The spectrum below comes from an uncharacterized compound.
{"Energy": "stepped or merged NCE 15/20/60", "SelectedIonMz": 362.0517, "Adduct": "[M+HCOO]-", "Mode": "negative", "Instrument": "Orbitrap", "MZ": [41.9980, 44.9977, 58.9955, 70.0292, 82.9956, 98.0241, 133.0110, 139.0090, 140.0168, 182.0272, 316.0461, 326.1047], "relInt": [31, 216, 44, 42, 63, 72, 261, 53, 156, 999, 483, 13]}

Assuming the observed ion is [M+HCOO]-, M is 362.0517 - 44.9982 = 317.0535 Da.
With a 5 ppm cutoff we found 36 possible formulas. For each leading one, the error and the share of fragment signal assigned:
C16H15NO2S2 -2.9 ppm, 99%
C10H14F3NO5S -3.1 ppm, 89%
C14H9F2N5S -3.7 ppm, 99%
C16H15NO2S2 and C14H9F2N5S explain the fragments about equally well. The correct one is C16H15NO2S2 (-2.9 ppm, RDBE 10).
Fragments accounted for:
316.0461 C16H14NO2S2-, loss of formic acid from the adduct (CH2O2)
182.0272 C8H8NO2S-, loss of C9H8O2S
140.0168 C6H6NOS-, loss of C11H10O3S
139.0090 C6H5NOS-, loss of C11H11O3S
133.0110 C8H5S-, loss of C9H11NO4S
98.0241 C4H4NO2-, loss of C13H12O2S2
82.9956 C4H3S-, loss of C13H13NO4S
70.0292 C3H4NO-, loss of C14H12O3S2
41.9980 CNO-, loss of C16H16O3S2; cyanate
Fragments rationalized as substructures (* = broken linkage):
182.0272 *C(C)(O)CNC(=O)c1ccsc1
140.0168 *CNC(=O)c1ccsc1
139.0090 *CNC(=O)c1ccsc1
133.0110 *c1cc2ccccc2s1
The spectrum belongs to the C16H15NO2S2 compound CC(O)(CNC(=O)c1ccsc1)c1cc2ccccc2s1.
